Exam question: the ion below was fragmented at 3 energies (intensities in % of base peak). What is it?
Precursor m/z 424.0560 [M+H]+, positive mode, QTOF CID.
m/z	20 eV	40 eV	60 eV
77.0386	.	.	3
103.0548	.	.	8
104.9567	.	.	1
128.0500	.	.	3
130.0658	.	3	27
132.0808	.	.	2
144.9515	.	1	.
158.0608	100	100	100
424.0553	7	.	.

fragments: 158.0608 C10H8NO+, 130.0658 C9H8N+
formula: C18H18ClN3O3S2
name: 3-{4-[(5-chlorothiophen-2-yl)sulfonyl]piperazine-1-carbonyl}-1-methyl-1H-indole
smiles: Cn1cc(C(=O)N2CCN(S(=O)(=O)c3ccc(Cl)s3)CC2)c2ccccc21
